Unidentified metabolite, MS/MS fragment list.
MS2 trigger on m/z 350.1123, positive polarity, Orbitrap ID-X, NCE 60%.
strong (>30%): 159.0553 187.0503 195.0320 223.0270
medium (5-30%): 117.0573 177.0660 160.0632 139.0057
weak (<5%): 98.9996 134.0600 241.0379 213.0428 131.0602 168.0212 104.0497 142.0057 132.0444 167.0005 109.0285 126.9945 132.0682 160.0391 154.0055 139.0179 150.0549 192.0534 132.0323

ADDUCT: [M+H]+
FORMULA: C14H16ClN7O2
SMILES: CN(C)c1n[nH]c(NC(=O)c2ccc(Cl)c(N3CCNC3=O)c2)n1
